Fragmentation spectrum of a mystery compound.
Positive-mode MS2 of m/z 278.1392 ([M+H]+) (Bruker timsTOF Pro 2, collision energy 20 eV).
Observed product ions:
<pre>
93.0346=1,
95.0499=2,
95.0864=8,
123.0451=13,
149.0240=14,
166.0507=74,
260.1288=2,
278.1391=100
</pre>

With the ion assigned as [M+H]+, the free molecule has mass 278.1392 - 1.0073 = 277.1319.
15 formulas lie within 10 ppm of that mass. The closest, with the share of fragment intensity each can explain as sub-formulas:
C8H19N7O2S -0.6 ppm, 100%
C15H19NO4 +1.9 ppm, 100%
C13H21F2NOS +2.6 ppm, 88%
C10H20ClN5O2 +4.9 ppm, 87%
C6H18F3N7S +8.2 ppm, 78%
Rather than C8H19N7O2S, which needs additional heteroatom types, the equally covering C15H19NO4 is selected (+1.9 ppm, RDBE 7).
Key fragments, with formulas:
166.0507 C8H8NO3+, loss of C7H12O
149.0240 C8H5O3+, loss of C7H15NO
123.0451 C7H7O2+, loss of C8H13NO2
95.0864 C7H11+, loss of C8H9NO4
Formula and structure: C15H19NO4; O=C(NC1CCC(CO)CC1)c1ccc2c(c1)OCO2
